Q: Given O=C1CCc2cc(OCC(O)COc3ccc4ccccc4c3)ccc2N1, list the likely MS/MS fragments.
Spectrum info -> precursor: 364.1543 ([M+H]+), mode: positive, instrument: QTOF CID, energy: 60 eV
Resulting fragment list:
91.0545;201 C7H7+
106.0655;185 C7H8N+
115.0546;326 C9H7+
117.0703;202 C9H9+
118.0664;258 C8H8N+
122.0604;467 C7H8NO+
127.0548;781 C10H7+
129.0702;308 C10H9+
132.0813;262 C9H10N+
134.0611;788 C8H8NO+
135.0684;300 C8H9NO+
146.0605;297 C9H8NO+
147.0682;343 C9H9NO+
148.0760;278 C9H10NO+
155.0859;129 C12H11+
163.0639;975 C9H9NO2+
174.0923;999 C11H12NO+
176.0715;914 C10H10NO2+
190.0865;175 C11H12NO2+
204.1024;232 C12H14NO2+
